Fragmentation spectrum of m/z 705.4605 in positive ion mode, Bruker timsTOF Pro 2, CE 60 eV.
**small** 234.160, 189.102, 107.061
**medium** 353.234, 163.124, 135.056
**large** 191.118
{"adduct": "[2M+H]+", "formula": "C21H28N4O", "precursor_ion": "C42H57N8O2+", "smiles": "CC(C)Cn1ncc(C(=O)N2CCN(C)c3ccccc3C2)c1C1CC1"}
